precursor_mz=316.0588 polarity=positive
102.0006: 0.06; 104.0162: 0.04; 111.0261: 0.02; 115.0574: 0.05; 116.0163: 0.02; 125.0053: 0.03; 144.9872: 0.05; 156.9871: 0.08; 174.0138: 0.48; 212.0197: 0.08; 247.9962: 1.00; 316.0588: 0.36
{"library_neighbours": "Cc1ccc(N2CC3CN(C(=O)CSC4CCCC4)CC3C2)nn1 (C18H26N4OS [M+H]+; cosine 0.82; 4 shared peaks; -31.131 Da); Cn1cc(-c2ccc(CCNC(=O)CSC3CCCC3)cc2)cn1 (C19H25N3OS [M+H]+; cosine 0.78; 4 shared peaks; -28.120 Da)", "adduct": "[M+H]+", "formula": "C14H18ClNOS2", "rdbe": "6", "smiles": "O=C(CSC1CCCC1)N1CCc2sc(Cl)cc2C1", "instrument": "Orbitrap ID-X", "collision_energy": "NCE 20%"}
